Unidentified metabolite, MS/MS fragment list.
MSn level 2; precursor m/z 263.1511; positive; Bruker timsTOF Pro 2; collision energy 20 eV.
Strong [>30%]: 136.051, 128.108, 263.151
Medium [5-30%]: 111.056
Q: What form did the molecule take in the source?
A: [M+H]+
Q: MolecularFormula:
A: C13H18N4O2
Q: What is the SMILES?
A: Cc1nnccc1NC(=O)N1CC2(CCCOC2)C1
